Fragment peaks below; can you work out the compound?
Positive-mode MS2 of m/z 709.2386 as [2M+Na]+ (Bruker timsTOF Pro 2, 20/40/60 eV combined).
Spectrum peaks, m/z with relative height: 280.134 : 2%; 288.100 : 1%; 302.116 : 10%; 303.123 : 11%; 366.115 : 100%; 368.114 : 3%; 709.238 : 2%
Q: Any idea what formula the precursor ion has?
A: C38H42N2NaO6S2+
Q: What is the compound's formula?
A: C19H21NO3S
Q: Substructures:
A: amide, benzene ring, furan
Q: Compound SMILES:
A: Cc1c(C(=O)N(C)C(C)CS(C)=O)oc2c1ccc1ccccc12
